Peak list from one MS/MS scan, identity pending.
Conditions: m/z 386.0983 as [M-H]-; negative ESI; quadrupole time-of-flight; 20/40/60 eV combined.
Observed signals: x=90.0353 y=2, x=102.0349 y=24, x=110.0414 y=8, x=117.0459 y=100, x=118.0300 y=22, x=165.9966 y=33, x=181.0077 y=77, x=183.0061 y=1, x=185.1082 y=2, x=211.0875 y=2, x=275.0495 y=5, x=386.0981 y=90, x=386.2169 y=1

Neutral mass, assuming [M-H]-: 386.0983 + 1.0073 = 387.1056 Da.
Of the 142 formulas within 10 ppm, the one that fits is C19H18FN3O3S (+0.7 ppm, RDBE 12).
Assigned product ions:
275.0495 C13H11N2O3S-, loss of C6H6FN
181.0077 C7H5N2O2S-, loss of C12H12FNO
165.9966 C7H4NO2S-, loss of C12H13FN2O
118.0300 C7H4NO-, loss of C12H13FN2O2S
110.0414 C6H5FN-, loss of C13H12N2O3S
102.0349 C7H4N-, loss of C12H13FN2O3S
Bond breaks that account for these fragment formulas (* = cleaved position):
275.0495 *C(=O)C1CCN(S(=O)(=O)c2ccc(C#N)cc2)CC1
181.0077 *N(*)S(=O)(=O)c1ccc(C#N)cc1
165.9966 *S(=O)(=O)c1ccc(C#N)cc1
118.0300 *C(=O)Nc1ccc(*)cc1
Taken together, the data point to N#Cc1ccc(S(=O)(=O)N2CCC(C(=O)Nc3ccc(F)cc3)CC2)cc1 (C19H18FN3O3S).
